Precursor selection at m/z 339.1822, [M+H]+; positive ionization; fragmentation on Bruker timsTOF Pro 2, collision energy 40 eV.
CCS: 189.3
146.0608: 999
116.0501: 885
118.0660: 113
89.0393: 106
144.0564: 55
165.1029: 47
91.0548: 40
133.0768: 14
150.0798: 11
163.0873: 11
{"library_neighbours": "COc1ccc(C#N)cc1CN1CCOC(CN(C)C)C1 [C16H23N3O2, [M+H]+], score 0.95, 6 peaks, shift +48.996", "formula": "C19H22N4O2", "fragments": "146.0608 C9H8NO+; 144.0564 C8H6N3+; 118.0660 C8H8N+; 116.0501 C8H6N+; 89.0393 C7H5+", "groups": "methoxy, tertiary amine, nitrile, benzene ring, piperidine", "smiles": "COc1ccc(C#N)cc1CN1CCC2(CC1)CC2c1nnc(C)o1", "name": "4-methoxy-3-{[1-(5-methyl-1,3,4-oxadiazol-2-yl)-6-azaspiro[2.5]octan-6-yl]methyl}benzonitrile"}
